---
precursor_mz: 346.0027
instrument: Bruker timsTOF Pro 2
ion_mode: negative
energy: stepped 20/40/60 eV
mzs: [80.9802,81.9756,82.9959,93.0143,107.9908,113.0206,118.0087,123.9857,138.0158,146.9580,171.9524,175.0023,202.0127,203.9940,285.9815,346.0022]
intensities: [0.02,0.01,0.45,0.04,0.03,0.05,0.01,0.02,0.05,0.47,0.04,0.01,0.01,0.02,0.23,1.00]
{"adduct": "[M-H]-", "neutral_mass": "347.0098", "formula": "C13H11F2NO4S2", "groups": "ester, methoxy, sulfonamide, benzene ring, thiophene, aryl fluoride", "smiles": "COC(=O)C(NS(=O)(=O)c1cccs1)c1cc(F)ccc1F"}
